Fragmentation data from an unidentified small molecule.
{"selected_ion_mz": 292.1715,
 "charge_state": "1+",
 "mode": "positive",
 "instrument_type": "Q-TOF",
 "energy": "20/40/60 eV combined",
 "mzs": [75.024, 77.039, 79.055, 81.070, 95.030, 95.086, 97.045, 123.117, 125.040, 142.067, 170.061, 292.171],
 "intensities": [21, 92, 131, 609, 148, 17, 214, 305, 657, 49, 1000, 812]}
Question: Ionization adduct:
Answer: [M+H]+
Question: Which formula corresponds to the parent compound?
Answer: C17H22FNO2
Question: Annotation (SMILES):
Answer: C(C)(NC(=O)COc1ccccc1F)C1CC2CCC1C2
Question: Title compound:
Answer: N-(1-{bicyclo[2.2.1]heptan-2-yl}ethyl)-2-(2-fluorophenoxy)acetamide
